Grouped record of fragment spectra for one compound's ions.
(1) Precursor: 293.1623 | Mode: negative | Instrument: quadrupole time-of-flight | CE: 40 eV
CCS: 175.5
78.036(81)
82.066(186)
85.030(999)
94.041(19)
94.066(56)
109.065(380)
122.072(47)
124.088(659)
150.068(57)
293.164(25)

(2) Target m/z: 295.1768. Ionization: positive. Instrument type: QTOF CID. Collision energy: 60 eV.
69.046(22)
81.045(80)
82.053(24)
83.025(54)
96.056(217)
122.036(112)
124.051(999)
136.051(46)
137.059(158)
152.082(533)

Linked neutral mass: 294.1696 from 293.1623 as [M-H]-, 294.1695 from 295.1768 as [M+H]+
Give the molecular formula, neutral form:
C14H22N4O3
What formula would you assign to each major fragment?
from the [M-H]- precursor, 124.088 C6H10N3-; 109.065 C7H9O-; 85.030 C4H5O2-; 82.066 C5H8N-; 78.036 C5H4N-
Structure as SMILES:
CCc1cc(NC(=O)N2CCOC3(CCOC3)C2)n(C)n1
